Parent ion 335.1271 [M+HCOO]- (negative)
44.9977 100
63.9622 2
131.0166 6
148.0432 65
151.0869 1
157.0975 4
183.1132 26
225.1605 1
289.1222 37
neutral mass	290.1300
formula	C12H22N2O4S
precursor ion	C13H23N2O6S-
smiles	COC1(CNC(=O)N2CCS(=O)(=O)CC2C)CCC1
instrument	Orbitrap ID-X
collision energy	NCE 20
